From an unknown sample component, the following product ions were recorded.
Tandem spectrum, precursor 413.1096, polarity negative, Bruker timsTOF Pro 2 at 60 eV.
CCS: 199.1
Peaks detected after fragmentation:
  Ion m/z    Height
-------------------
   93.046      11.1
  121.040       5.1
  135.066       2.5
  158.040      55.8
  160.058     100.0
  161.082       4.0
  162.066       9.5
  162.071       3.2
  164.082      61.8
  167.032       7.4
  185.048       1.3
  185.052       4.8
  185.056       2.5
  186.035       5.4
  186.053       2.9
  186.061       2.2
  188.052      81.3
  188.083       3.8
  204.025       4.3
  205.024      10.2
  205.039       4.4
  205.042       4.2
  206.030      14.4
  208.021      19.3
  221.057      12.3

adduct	[M-H]-
formula	C20H19FN4O3S
smiles	Cc1sc(=O)n(CC(=O)Nc2cc(C(=O)N(C)C)ccn2)c1-c1ccc(F)cc1
